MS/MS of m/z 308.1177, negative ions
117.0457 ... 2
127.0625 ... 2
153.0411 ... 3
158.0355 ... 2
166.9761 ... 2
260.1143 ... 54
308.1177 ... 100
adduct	[M-H]-
neutral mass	309.1259
formula	C13H19N5O2S
fragments	260.1143 C12H14N5O2-, 153.0411 C5H5N4O2-
neutral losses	CH4S (methanethiol) to 260.1143
groups	amide; methoxy; thioether
smiles	COCc1nc(NC(=O)C(CCSC)n2cccc2)n[nH]1
instrument	Orbitrap ID-X
collision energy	NCE 20%
